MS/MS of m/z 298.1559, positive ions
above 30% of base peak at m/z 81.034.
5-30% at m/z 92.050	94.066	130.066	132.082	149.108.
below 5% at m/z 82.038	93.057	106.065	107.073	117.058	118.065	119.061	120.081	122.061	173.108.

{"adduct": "[M+H]+", "formula": "C17H19N3O2", "precursor_ion": "C17H20N3O2+", "fragments": "149.108 C9H13N2+, 132.082 C9H10N+, 81.034 C5H5O+", "smiles": "O=C1CC(NCc2ccco2)C(c2cccnc2)N1C1CC1", "instrument": "Bruker timsTOF Pro 2", "collision_energy": "40 eV", "ccs": "170.8"}
